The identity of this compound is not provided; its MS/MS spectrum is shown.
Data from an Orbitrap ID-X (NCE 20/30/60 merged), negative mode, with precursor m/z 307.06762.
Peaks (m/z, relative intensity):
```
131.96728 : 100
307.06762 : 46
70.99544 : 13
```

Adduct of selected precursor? [M-H]-. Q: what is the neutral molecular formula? C15H17ClN2OS. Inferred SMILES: Cc1nc(Cl)sc1C(=O)Nc1ccc(C(C)(C)C)cc1.
